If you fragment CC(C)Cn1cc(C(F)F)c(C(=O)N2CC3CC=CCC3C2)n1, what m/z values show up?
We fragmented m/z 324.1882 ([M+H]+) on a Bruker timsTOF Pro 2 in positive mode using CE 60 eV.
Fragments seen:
- over 30%: 127.031 [C5H4FN2O+]
- 5 to 30%: 77.039 [C6H5+] 91.054 [C7H7+] 107.024 109.040 79.054 [C6H7+] 99.035 [C4H4FN2+]
- up to 5%: 106.040 174.066 [C9H8N3O+] 183.093 [C9H12FN2O+] 147.055 [C8H7N2O+] 121.040
Ion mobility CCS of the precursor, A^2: 176.0
